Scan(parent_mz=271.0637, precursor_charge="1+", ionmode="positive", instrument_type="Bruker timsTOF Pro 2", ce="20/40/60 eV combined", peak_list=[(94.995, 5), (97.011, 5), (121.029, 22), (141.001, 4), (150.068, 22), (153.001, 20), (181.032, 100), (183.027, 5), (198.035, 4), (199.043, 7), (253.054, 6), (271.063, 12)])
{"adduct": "[M+H]+", "neutral_losses": "H2O (water) to 253.054", "formula": "C12H14O5S", "smiles": "O=C(O)CCS(=O)c1ccc2c(c1)OCCCO2"}
